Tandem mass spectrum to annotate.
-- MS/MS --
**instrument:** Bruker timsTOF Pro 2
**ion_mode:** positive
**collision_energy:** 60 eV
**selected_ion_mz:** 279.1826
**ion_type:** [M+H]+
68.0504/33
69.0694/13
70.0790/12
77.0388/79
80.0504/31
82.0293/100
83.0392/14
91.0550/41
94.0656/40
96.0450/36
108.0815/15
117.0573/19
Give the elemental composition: C14H22N4O2. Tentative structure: CC(C)(O)Cc1cn(Cc2coc(C(C)(C)C)n2)nn1.
